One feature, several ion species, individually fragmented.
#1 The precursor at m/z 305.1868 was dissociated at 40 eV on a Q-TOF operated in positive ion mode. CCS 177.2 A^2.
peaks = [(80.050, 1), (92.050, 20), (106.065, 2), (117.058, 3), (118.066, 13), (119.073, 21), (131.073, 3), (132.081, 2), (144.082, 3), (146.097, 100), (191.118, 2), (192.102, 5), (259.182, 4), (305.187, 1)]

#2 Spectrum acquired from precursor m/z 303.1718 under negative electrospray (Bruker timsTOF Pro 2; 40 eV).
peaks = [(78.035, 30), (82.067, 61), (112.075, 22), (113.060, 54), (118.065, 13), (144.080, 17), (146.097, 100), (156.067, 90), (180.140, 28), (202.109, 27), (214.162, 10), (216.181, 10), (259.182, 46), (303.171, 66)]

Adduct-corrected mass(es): 304.1795 from 305.1868 as [M+H]+; 304.1791 from 303.1718 as [M-H]-.
Formula: C17H24N2O3
Fragments: from the [M+H]+ precursor, 192.102 C11H14NO2+; 146.097 C10H12N+; 119.073 C8H9N+; 118.066 C8H8N+; 92.050 C6H6N+
Name: (2S)-4-methyl-2-{[1-(pyridin-3-yl)cyclopentyl]formamido}pentanoic acid
Smiles: CC(C)CC(NC(=O)C1(c2cccnc2)CCCC1)C(=O)O
